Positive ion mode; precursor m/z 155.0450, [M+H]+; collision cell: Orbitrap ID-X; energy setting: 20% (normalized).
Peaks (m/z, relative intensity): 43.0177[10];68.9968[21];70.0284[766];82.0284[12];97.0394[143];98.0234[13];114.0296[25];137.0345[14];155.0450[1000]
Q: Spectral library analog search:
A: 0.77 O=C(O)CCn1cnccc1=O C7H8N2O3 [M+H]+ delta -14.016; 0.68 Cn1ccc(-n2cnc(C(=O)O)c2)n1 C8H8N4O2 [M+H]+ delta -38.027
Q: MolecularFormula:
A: C6H6N2O3
Q: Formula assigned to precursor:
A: C6H7N2O3+
Q: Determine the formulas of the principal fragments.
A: 97.0394 C4H5N2O+
Q: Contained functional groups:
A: carboxylic acid; pyrimidine
Q: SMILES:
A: O=C(O)Cn1cnccc1=O
